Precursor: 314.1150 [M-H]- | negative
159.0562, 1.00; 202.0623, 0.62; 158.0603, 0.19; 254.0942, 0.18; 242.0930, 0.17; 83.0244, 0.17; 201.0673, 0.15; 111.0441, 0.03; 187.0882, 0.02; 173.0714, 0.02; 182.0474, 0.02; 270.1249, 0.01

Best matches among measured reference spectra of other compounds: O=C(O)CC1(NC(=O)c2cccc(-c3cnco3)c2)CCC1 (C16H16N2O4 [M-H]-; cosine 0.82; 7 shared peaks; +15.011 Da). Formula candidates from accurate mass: C16H17N3O4 (+1.2 ppm), C12H24F2NO2PS (-3.4 ppm), C11H18ClN7O2 (+3.9 ppm), C10H18N7O3P (+4.5 ppm); 43 CHNOPSFCl formulas within 10 ppm. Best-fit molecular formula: C16H17N3O4. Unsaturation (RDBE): 10. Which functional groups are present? carboxylic acid; amide; benzene ring; imidazole. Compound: 2-{1-[3-(2-oxo-2,3-dihydro-1H-imidazol-1-yl)benzamido]cyclobutyl}acetic acid. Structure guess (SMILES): O=C(O)CC1(NC(=O)c2cccc(-n3cc[nH]c3=O)c2)CCC1. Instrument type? Bruker timsTOF Pro 2. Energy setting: 40 eV. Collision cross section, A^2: 176.9.
